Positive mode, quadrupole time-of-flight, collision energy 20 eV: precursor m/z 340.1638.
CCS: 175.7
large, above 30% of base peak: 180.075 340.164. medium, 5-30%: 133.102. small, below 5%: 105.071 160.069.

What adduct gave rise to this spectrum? [M+H]+
Top-ranked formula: C17H20F3N3O
Precursor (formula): C17H21F3N3O+
Fragmentation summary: 180.075 C6H9F3N3+
Degree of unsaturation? 8
Molecule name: N-[1,4-dimethyl-3-(trifluoromethyl)-1H-pyrazol-5-yl]-2-methyl-3-(4-methylphenyl)propanamide
Identify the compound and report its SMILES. Cc1ccc(CC(C)C(=O)Nc2c(C)c(C(F)(F)F)nn2C)cc1
